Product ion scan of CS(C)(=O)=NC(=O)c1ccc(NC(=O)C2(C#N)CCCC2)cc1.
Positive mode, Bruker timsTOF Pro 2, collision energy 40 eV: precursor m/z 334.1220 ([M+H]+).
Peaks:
67.0538	4
93.0338	7
94.0660	4
120.0116	12
121.0287	89
145.0395	6
146.0240	79
241.0974	100
Collision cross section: 190.2
